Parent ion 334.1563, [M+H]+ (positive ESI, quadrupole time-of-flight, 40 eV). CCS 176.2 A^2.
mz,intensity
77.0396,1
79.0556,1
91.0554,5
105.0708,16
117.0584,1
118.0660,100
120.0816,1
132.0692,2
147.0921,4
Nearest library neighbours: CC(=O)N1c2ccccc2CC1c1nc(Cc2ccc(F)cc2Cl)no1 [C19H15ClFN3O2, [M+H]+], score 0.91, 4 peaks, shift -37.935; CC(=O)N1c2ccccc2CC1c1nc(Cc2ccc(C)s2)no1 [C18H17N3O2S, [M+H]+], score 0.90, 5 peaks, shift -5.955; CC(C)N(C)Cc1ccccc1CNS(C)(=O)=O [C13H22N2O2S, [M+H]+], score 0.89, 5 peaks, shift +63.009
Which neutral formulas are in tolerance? C19H24ClNO2 (-1.6 ppm), C20H19N3O2 (+3.9 ppm), C14H27ClF3NS (-4.4 ppm), C10H25F2N5OS2 (+6.5 ppm); 47 CHNOPSFCl formulas within 10 ppm
Give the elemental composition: C20H19N3O2
Product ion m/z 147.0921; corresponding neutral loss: C11H9NO2
Are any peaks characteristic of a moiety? 91.0554 = benzyl/tropylium
Which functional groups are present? amide, benzene ring
Give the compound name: 1-[(2S)-2-{3-[(2-methylphenyl)methyl]-1,2,4-oxadiazol-5-yl}-2,3-dihydro-1H-indol-1-yl]ethan-1-one
Connectivity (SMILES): CC(=O)N1c2ccccc2CC1c1nc(Cc2ccccc2C)no1
